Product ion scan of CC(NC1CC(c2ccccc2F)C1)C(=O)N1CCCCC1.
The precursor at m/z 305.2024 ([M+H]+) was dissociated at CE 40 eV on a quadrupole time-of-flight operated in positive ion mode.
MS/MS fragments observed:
mz,intensity
86.097,5
109.046,34
129.071,8
134.054,5
147.061,5
149.077,100
192.119,15
